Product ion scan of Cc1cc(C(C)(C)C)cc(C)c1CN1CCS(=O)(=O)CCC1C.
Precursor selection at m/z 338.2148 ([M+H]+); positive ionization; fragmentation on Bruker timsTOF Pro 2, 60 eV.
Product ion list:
91.055 | 58 = C7H7+; 105.070 | 122 = C8H9+; 117.070 | 48 = C9H9+; 119.086 | 211 = C9H11+; 121.102 | 51 = C9H13+; 130.078 | 64 = C10H10+; 133.102 | 276; 135.118 | 46; 145.102 | 999 = C11H13+; 147.117 | 106 = C11H15+; 160.125 | 436 = C12H16+; 175.149 | 133 = C13H19+
Ion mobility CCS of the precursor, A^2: 185.1
